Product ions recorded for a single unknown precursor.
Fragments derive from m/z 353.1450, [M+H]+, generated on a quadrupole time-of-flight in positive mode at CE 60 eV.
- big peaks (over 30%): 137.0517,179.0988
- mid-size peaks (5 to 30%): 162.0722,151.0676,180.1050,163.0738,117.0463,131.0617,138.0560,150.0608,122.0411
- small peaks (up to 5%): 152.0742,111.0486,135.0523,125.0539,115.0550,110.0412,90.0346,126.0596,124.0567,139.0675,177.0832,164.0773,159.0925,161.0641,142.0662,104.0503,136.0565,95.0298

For [M+H]+ the neutral molecule weighs 353.1450 - 1.0073 = 352.1377.
Taking C16H21FN4O2S from the 79 candidates at 10 ppm (+2.3 ppm error, RDBE 8).
Interpretation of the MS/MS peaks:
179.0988 C10H12FN2+, loss of C6H10N2O2S
162.0722 C10H9FN+, loss of C6H13N3O2S
151.0676 C8H8FN2+, loss of C8H14N2O2S
137.0517 C7H6FN2+, loss of C9H16N2O2S
122.0411 C7H5FN+, loss of C9H17N3O2S
Here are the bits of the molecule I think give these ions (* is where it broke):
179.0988 *Nc1c(F)cccc1N1CCCC1
162.0722 *c1c(F)cccc1N1CCCC1
Final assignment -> N-[2-fluoro-6-(pyrrolidin-1-yl)phenyl]-1-(propan-2-yl)-1H-imidazole-4-sulfonamide, C16H21FN4O2S, CC(C)n1cnc(S(=O)(=O)Nc2c(F)cccc2N2CCCC2)c1
